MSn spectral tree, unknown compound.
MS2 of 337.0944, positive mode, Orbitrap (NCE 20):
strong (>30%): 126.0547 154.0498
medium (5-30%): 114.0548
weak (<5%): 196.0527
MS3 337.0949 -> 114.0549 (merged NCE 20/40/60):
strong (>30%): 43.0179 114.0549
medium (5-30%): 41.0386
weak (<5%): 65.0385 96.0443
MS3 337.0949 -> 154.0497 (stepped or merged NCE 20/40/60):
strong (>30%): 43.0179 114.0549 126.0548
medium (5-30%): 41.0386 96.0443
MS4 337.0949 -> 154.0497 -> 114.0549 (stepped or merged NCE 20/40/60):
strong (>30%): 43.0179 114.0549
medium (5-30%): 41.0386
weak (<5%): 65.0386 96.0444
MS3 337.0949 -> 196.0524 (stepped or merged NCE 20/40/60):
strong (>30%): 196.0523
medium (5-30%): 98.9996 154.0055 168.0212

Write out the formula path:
C16H18ClN2O4+ -(C11H10ClNO2)-> C5H8NO2+
C16H18ClN2O4+ -(C9H10ClNO)-> C7H8NO3+ -(C2O)-> C5H8NO2+
C16H18ClN2O4+ -(C6H7NO3)-> C10H11ClNO+
- Adduct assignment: [M+H]+
- Which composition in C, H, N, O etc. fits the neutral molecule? C16H17ClN2O4
- Identity: 1-(6-chloro-2-methyl-3,4-dihydro-2H-1,4-benzoxazin-4-yl)-2-[(5-methyl-1,2-oxazol-3-yl)methoxy]ethan-1-one
- Compound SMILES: Cc1cc(COCC(=O)N2CC(C)Oc3ccc(Cl)cc32)no1
